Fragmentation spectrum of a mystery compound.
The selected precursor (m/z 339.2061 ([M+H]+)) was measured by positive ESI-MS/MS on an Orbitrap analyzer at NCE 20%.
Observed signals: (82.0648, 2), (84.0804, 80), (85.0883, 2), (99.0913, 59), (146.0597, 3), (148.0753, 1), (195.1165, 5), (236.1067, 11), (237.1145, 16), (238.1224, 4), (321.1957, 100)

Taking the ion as [M+H]+, the neutral mass is 339.2061 - 1.0073 = 338.1988 Da.
Entry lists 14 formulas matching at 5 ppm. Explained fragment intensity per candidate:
C13H30N4O4S +0.1 ppm, 86%
C11H24F2N8O2 -0.6 ppm, 93%
C21H26N2O2 -1.8 ppm, 100%
C12H28FN6O2P -2.1 ppm, 93%
C13H28ClFN6O -2.6 ppm, 91%
Chosen: C21H26N2O2. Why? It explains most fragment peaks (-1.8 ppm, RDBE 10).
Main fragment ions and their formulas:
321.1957 C21H25N2O+, loss of water (H2O)
238.1224 C16H16NO+, loss of C5H11NO
237.1145 C16H15NO+, loss of C5H12NO
236.1067 C16H14NO+, loss of C5H13NO
195.1165 C15H15+, loss of C6H12N2O2
99.0913 C5H11N2+, loss of C16H16O2
84.0804 C5H10N+, loss of C16H17NO2; tetrahydropyridinium (piperidine type)
Annotated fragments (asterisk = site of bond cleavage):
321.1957 *C(C(=O)NN1CCCCC1)(c1cccc(C)c1)c1cccc(C)c1
238.1224 *NC(=O)C(*)(c1cccc(C)c1)c1cccc(C)c1
237.1145 *NC(=O)C(*)(c1cccc(C)c1)c1cccc(C)c1
236.1067 *NC(=O)C(*)(c1cccc(C)c1)c1cccc(C)c1
The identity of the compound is Cc1cccc(C(O)(C(=O)NN2CCCCC2)c2cccc(C)c2)c1, formula C21H26N2O2.
Class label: Diphenylmethanes
